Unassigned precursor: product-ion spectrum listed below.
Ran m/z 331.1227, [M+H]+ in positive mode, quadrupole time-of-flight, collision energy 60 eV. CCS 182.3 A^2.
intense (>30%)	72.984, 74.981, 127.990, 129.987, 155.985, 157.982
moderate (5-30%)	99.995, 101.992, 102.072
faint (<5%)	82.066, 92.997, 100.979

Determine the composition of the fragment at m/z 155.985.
C6H3ClNO2+
What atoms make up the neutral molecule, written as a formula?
C15H20ClFN2O3
Compound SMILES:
c1c(C(=O)N2CC(F)CC2CO)cnc(OCC(C)C)c1Cl
Identify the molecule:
[(2S,4S)-1-[5-chloro-6-(2-methylpropoxy)pyridine-3-carbonyl]-4-fluoropyrrolidin-2-yl]methanol
